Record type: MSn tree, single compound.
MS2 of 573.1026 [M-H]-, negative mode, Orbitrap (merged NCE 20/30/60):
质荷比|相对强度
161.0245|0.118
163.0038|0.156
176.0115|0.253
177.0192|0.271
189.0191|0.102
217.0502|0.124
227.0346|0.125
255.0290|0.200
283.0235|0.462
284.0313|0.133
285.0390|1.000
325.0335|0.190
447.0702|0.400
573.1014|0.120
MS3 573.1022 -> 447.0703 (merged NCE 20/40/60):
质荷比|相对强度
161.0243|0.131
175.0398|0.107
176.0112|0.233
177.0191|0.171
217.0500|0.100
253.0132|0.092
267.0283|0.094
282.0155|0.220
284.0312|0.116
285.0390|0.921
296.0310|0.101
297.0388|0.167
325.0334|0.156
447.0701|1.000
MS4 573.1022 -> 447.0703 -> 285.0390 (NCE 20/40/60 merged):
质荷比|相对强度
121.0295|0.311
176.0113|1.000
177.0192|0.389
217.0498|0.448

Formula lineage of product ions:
C30H21O12- -(C6H6O3)-> C24H15O9- -(C9H6O3)-> C15H9O6-
formula: C30H22O12
smiles: O=C1Oc2cc(O)c3c(c2C12c1c(O)cc(O)cc1OC2c1ccc(O)c(O)c1)OC(c1ccc(O)c(O)c1)C(O)C3
main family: Pinaceae
